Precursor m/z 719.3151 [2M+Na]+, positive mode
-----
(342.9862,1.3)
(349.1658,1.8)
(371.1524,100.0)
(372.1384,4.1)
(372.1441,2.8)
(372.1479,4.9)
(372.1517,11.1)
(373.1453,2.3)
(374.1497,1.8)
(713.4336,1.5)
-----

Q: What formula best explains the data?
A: C17H24N4O2S
Q: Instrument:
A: Bruker timsTOF Pro 2
Q: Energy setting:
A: 20 eV
Q: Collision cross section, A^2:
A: 256.3
